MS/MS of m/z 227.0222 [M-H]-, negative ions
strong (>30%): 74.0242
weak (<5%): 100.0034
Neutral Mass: 228.0302
Formula: C9H9ClN2O3
Fragments: 100.0034 C3H2NO3-; 74.0242 C2H4NO2-
Diagnostic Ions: 74.0242 = glycinate
Smiles: O=C(O)CNC(=O)Nc1cccc(Cl)c1
Instrument: Orbitrap ID-X
Collision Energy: NCE 20
